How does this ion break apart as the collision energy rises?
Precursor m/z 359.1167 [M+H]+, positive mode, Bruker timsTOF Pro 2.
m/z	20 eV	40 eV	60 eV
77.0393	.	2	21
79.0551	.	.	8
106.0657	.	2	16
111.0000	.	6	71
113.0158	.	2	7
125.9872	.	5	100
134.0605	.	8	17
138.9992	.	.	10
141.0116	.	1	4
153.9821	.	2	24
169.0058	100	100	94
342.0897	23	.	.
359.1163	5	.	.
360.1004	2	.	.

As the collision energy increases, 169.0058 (C8H6ClO2+) gives way to 125.9872 (C6H3ClO+) as the dominant ion.
{"formula": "C19H19ClN2O3", "smiles": "COc1cc(Cl)ccc1C(=O)N(Cc1cccc(C(N)=O)c1)C1CC1"}
